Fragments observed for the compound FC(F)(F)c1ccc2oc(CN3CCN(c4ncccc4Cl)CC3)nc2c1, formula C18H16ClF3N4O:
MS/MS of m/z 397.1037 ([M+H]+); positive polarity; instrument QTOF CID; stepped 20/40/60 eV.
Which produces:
# m/z	Int.	Annotation
82.065	5	C5H8N+
98.084	2	C5H10N2+
111.995	5	C5H3ClN+
129.022	5
153.022	7	C7H6ClN2+
155.038	48
167.038	3
179.038	3
181.054	33
195.056	6
210.080	100	C10H13ClN3+
397.104	68	C18H17ClF3N4O+
CCS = 189.6
